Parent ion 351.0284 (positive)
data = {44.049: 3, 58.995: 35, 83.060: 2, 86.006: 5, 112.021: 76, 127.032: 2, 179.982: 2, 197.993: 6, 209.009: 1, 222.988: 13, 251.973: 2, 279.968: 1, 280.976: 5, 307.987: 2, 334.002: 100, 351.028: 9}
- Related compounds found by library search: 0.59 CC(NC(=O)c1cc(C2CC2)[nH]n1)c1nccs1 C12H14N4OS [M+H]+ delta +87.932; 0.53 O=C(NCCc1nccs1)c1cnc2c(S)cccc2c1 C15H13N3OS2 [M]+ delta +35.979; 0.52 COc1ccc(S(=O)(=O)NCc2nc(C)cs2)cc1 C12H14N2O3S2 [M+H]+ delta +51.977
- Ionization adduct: [M+H]+
- State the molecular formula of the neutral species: C12H10ClF3N4OS
- Identify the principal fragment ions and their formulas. 334.002 C12H8ClF3N3OS+, 222.988 C7H3ClF3N2O+, 112.021 C5H6NS+, 86.006 C3H4NS+, 44.049 C2H6N+
- Candidate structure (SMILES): CC(N)c1ncc(C(=O)Nc2cc(C(F)(F)F)c(Cl)cn2)s1
- Which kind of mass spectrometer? Orbitrap ID-X, MSn scans merged into one pseudo-MS2
- Collision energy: stepped or merged NCE 15/20/40/60
